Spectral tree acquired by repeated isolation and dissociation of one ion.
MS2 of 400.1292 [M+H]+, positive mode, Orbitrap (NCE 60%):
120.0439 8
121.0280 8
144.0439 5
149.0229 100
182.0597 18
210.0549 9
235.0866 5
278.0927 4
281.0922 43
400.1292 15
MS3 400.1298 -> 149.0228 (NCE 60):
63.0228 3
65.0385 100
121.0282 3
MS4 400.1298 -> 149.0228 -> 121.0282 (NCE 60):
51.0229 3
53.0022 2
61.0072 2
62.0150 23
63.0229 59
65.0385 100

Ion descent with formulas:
C23H18N3O4+ -(C15H13N3O)-> C8H5O3+ -(CO)-> C7H5O2+
Formula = C23H17N3O4
Smiles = Cc1nc2ccccc2c(=O)n1-c1cccc(NC(=O)c2ccc3c(c2)OCO3)c1
